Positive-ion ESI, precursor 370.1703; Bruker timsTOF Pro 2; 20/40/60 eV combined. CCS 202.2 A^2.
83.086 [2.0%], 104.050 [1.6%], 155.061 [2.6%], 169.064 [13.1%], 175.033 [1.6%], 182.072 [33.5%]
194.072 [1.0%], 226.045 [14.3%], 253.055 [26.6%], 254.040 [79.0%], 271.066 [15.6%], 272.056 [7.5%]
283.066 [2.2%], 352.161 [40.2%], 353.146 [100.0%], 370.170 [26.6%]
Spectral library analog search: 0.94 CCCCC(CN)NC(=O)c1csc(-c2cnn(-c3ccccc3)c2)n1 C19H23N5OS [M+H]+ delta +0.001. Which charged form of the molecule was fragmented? [M+H]+. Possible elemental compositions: C19H23N5OS (+1.9 ppm), C15H28FNO6S (+2.4 ppm), C16H21F2N5O3 (+4.8 ppm); 64 CHNOPSFCl formulas within 10 ppm. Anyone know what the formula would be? C19H23N5OS. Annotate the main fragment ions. 353.146 C19H21N4OS+; 352.161 C19H22N5S+; 254.040 C13H8N3OS+. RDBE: 11. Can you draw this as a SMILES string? CC(C)CC(CN)NC(=O)c1csc(-c2cnn(-c3ccccc3)c2)n1.
